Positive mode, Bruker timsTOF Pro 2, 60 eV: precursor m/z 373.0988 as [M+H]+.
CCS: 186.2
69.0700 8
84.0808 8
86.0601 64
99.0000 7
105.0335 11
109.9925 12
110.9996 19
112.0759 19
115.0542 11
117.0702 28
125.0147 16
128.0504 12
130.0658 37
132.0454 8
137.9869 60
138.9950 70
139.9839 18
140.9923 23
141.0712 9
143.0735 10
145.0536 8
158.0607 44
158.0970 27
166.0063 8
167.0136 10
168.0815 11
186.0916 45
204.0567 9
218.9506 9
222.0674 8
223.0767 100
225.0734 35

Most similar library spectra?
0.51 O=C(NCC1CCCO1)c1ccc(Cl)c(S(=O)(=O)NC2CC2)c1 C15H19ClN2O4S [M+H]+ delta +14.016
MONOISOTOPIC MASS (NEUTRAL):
372.0911
Possible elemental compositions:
C16H21ClN2O4S (+1.3 ppm), C13H22Cl2F4O3 (+8.9 ppm), C15H20ClF3O5 (-9.7 ppm); 153 CHNOPSFCl formulas within 10 ppm
Composition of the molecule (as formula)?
C16H21ClN2O4S
Top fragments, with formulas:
186.0916 C12H12NO+, 138.9950 C7H4ClO+, 86.0601 C4H8NO+
Diagnostic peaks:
125.0147 = chlorobenzyl; 105.0335 = benzoyl; 84.0808 = tetrahydropyridinium (piperidine type)
Candidate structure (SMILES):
Clc1ccc(S(=O)(=O)N2CCOCC2)cc1C(=O)N1CCCCC1
Proposed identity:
4-[4-chloro-3-(piperidine-1-carbonyl)benzenesulfonyl]morpholine
